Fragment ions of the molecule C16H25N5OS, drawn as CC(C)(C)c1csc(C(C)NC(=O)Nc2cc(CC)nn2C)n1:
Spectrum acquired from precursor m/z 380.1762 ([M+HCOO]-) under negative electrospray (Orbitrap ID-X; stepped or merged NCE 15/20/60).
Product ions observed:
{"peak_list": [
  {"mz": 44.998, "intensity": 2},
  {"mz": 109.064, "intensity": 30, "label": "C5H7N3-"},
  {"mz": 122.072, "intensity": 4, "label": "C6H8N3-"},
  {"mz": 124.087, "intensity": 71, "label": "C6H10N3-"},
  {"mz": 140.053, "intensity": 10, "label": "C7H10NS-"},
  {"mz": 209.075, "intensity": 16, "label": "C10H13N2OS-"},
  {"mz": 334.170, "intensity": 100, "label": "C16H24N5OS-"}
]}
